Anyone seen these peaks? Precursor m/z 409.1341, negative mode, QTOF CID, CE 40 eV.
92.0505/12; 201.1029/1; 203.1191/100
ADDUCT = [M-H]-
CANDIDATE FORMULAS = C21H22N4O3S (+0.3 ppm), C18H21ClF2N6O (-4.8 ppm), C19H27ClF3O2P (+6.0 ppm); 185 CHNOPSFCl formulas within 10 ppm
FORMULA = C21H22N4O3S
GROUPS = amide; methoxy; urea; benzene ring; piperidine; thiazole
SMILES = O(C)c1cccc2sc(NC(=O)N3CCC(C(=O)Nc4ccccc4)CC3)nc12
